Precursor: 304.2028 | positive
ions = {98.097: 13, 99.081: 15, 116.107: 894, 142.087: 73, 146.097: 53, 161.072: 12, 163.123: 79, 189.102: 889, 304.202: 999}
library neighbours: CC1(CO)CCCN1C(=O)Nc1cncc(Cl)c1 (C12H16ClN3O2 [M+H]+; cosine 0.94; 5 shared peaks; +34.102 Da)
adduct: [M+H]+
candidate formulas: C14H26FN3O3 (-1.0 ppm), C17H25N3O2 (+2.8 ppm), C16H30ClNO2 (-3.2 ppm), C12H25F4N3O (+7.1 ppm), C10H22FN9O (+7.9 ppm); 11 CHNOPSFCl formulas within 10 ppm
formula: C17H25N3O2
fragments: 189.102 C11H13N2O+, 163.123 C10H15N2+, 146.097 C10H12N+, 142.087 C7H12NO2+, 116.107 C6H14NO+
rdbe: 7
smiles: C1(NC(=O)N2CCC(C)C2CO)CCN(c2ccccc2)C1
instrument: Bruker timsTOF Pro 2
collision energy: 20 eV
ccs: 175.0
